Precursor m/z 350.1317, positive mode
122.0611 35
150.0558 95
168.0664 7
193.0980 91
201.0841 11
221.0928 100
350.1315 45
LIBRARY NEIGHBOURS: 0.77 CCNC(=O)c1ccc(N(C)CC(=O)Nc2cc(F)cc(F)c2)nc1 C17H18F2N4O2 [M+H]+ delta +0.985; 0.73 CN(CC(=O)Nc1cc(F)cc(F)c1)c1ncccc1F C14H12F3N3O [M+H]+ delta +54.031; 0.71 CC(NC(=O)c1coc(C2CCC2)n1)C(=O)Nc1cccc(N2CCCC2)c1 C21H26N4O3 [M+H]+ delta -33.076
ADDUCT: [M+H]+
NEUTRAL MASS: 349.1238
CANDIDATE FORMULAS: C17H17F2N3O3 (+1.8 ppm), C22H20ClNO (+3.1 ppm), C11H18F2N7O2P (+4.7 ppm), C9H22ClF2N7OS (-5.4 ppm), C22H17F2NO (-9.7 ppm); 77 CHNOPSFCl formulas within 10 ppm
FORMULA: C17H17F2N3O3
FRAGMENTS: 221.0928 C11H13N2O3+; 201.0841 C9H11F2N2O+
GROUPS: amide, methoxy, benzene ring, pyridine, aryl fluoride
SMILES: COc1cccc(CC(=O)N(C)CC(=O)Nc2cc(F)cc(F)c2)n1
NAME: N-(3,5-difluorophenyl)-2-[2-(6-methoxypyridin-2-yl)-N-methylacetamido]acetamide
INSTRUMENT: Bruker timsTOF Pro 2
COLLISION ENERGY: 20 eV
CCS: 181.4
